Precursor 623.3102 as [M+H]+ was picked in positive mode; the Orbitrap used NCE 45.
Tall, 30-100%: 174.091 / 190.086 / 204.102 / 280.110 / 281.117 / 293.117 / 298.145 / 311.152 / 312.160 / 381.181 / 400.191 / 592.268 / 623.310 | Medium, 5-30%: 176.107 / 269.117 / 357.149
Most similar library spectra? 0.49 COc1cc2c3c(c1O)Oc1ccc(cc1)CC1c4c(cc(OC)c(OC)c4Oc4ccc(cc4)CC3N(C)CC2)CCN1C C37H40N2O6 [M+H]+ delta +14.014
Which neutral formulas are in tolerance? C38H42N2O6 (-2.2 ppm), C27H44F6N2O7 (-3.8 ppm), C28H47N8O2PS2 (+4.5 ppm), C26H52Cl2N2O10 (+4.9 ppm); 273 CHNOPSFCl formulas within 5 ppm
Anyone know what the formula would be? C38H42N2O6
Note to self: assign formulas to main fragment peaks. 592.268 C37H38NO6+
Chemical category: Organooxygen compounds
functional_groups: methoxy, tertiary amine, benzene ring
Any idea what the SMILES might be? COc1cc2c3c(c1OC)Oc1ccc(cc1)CC1c4c(cc(OC)c(OC)c4Oc4ccc(cc4)CC3N(C)CC2)CCN1C
What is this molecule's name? Cycleanine
Name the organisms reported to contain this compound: Stephania cephalantha, Stephania rotunda, Stephania glabra, among others
